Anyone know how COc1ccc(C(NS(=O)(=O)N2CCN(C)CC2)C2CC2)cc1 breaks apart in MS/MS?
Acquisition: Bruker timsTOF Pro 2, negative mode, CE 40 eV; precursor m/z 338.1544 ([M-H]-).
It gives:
# Peak m/z;Relative intensity;label
107.052;3;C7H7O-
118.030;13;
163.054;6;C5H11N2O2S-
198.024;3;C8H8NO3S-
198.033;2;
206.028;3;C10H8NO2S-
282.092;100;C12H16N3O3S-
338.155;29;C16H24N3O3S-
